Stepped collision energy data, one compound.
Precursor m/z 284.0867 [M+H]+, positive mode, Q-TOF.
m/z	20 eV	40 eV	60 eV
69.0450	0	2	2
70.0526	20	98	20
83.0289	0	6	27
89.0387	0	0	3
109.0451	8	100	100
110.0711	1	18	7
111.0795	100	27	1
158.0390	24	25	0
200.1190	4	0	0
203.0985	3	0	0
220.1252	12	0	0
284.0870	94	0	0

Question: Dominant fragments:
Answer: 110.0711 C5H8N3+, 109.0451 C7H6F+
Question: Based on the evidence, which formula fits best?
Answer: C12H14FN3O2S
Question: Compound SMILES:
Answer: Cc1n[nH]c(C)c1NS(=O)(=O)Cc1ccc(F)cc1
